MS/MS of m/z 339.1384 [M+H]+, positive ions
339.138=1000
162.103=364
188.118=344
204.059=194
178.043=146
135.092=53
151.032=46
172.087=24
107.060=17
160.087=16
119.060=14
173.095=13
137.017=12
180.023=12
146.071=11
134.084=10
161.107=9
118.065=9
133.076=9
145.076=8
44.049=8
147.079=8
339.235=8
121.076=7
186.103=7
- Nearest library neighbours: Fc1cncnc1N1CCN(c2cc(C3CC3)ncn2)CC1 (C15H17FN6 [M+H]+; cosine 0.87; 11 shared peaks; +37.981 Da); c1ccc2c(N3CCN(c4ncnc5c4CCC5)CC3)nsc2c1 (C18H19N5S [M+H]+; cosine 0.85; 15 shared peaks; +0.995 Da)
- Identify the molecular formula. C17H18N6S
- Precursor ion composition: C17H19N6S+
- Rings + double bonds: 12
- Report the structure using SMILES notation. c1cc2sc(N3CCN(c4ncnc5c4CCC5)CC3)nc2cn1
- Instrument: Orbitrap ID-X
- Collision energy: stepped or merged NCE 20/45/60
